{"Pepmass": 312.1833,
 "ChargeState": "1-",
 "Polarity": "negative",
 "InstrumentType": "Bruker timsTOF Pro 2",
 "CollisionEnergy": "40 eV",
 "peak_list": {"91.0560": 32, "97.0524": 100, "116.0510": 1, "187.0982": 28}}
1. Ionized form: [M-H]-
2. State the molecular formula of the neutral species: C17H23N5O
3. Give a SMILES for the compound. C(C(=O)NC(C)C1CC1)n1nnnc1CCCc1ccccc1
